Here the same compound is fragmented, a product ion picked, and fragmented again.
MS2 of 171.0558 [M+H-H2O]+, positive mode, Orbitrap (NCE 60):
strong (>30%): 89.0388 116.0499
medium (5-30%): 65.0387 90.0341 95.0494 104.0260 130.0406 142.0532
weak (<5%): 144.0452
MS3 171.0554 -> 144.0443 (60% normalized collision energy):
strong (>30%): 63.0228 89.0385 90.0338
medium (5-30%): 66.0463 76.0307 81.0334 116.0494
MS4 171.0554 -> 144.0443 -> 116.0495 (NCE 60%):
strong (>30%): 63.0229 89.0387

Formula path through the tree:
C10H7N2O+ -(CHN)-> C9H6NO+ -(CO)-> C8H6N+
Based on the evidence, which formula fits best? C10H8N2O2. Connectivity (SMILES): O=C(O)c1ccccc1-n1cccn1. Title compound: 2-(1H-pyrazol-1-yl)benzoic acid.
